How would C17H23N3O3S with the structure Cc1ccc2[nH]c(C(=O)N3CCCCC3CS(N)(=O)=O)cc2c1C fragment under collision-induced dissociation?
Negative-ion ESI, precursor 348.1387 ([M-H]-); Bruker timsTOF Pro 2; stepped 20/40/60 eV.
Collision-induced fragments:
strong (>30%): 79.9816 348.1399
medium (5-30%): 61.9707 63.9627 144.0799 187.0874 211.0870 267.1548
Ion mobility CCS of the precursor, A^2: 184.6
